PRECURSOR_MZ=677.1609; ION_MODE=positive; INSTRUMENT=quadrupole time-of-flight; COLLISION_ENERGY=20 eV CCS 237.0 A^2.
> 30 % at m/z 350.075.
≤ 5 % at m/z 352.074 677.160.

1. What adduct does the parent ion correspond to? [2M+Na]+
2. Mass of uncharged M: 327.0853
3. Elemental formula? C14H15F2N3O2S
4. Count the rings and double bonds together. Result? 8
